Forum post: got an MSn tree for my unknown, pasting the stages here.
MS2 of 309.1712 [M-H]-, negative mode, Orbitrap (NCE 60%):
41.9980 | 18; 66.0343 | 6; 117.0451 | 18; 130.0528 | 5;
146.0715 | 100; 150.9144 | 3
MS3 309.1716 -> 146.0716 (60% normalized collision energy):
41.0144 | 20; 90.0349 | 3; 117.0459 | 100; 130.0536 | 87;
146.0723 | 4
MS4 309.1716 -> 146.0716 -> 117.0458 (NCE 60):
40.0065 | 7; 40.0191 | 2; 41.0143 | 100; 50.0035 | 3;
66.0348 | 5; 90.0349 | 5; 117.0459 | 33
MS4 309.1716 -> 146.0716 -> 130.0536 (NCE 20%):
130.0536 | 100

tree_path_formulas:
C18H21N4O- -(C10H13NO)-> C8H8N3- -(CH3N)-> C7H5N2-
C18H21N4O- -(C10H13NO)-> C8H8N3- -(H2N)-> C8H6N2-
Question: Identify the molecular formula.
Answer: C18H22N4O
Question: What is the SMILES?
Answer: CC(C)CC(C(=O)NCc1nc2ccccc2[nH]1)n1cccc1
